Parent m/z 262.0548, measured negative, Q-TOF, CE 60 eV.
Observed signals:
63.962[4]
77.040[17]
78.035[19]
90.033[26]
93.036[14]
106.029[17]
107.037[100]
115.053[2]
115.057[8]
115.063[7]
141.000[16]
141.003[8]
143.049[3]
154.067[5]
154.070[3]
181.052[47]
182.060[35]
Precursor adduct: [M-H]-
State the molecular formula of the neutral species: C13H13NO3S
Assigned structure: c1(S(=O)(=O)Nc2cccc(OC)c2)ccccc1
Library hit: N-(3-methoxyphenyl)benzenesulfonamide
